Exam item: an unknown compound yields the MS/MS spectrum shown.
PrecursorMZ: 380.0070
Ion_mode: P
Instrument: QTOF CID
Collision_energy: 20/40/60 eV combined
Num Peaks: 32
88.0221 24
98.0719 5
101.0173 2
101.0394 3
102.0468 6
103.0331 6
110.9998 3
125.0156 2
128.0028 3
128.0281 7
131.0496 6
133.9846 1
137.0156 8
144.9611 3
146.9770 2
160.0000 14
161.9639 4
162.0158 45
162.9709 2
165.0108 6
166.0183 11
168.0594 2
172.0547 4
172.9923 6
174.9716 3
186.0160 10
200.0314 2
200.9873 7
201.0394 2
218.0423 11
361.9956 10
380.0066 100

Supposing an [M+H]+ ion, M works out to 380.0070 - 1.0073 = 378.9997 Da.
Candidates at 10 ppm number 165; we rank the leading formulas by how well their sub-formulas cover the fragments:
C16H8ClF2N3O2S +0.9 ppm, 100%
C15H8F2N3O3PS +1.4 ppm, 100%
C13H15Cl2N3O2S2 +3.8 ppm, 100%
Result: C13H15Cl2N3O2S2 (+3.8 ppm, RDBE 7). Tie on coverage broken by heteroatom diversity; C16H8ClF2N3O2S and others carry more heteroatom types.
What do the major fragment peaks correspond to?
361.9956 C13H14Cl2N3OS2+, loss of water (H2O)
218.0423 C7H12N3OS2+, loss of C6H4Cl2O
200.9873 C9H7Cl2O+, loss of C4H9N3OS2
186.0160 C6H8N3S2+, loss of C7H8Cl2O2
162.0158 C4H8N3S2+, loss of C9H8Cl2O2
160.0000 C4H6N3S2+, loss of C9H10Cl2O2
137.0156 C8H6Cl+, loss of C5H10ClN3O2S2
Rough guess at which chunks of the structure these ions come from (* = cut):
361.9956 *C(COc1cc(Cl)ccc1Cl)CSc1nnc(NCC)s1
218.0423 *CC(O)CSc1nnc(NCC)s1
200.9873 *CC(*)COc1cc(Cl)ccc1Cl
186.0160 *C(*)CSc1nnc(NCC)s1
Note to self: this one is CCNc1nnc(SCC(O)COc2cc(Cl)ccc2Cl)s1, C13H15Cl2N3O2S2.
